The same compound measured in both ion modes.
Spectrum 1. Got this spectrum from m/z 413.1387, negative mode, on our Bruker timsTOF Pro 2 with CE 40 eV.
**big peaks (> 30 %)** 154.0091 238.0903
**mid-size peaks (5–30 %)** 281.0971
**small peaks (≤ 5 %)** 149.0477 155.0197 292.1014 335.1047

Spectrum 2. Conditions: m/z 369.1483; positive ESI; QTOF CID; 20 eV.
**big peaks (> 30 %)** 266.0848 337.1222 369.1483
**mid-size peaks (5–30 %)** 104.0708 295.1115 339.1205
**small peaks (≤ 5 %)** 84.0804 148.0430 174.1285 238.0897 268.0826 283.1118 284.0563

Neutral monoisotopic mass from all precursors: 368.1405 from 413.1387 as [M+HCOO]-, 368.1410 from 369.1483 as [M+H]+.
From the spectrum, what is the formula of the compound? C17H24N2O5S
Assign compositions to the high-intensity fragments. from the [M+H]+ precursor, 337.1222 C16H21N2O4S+, 295.1115 C14H19N2O3S+, 266.0848 C13H16NO3S+, 104.0708 C4H10NO2+, 84.0804 C5H10N+
Tentative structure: COC(=O)CCNC(=O)Cc1ccc(S(=O)(=O)N2CCCCC2)cc1
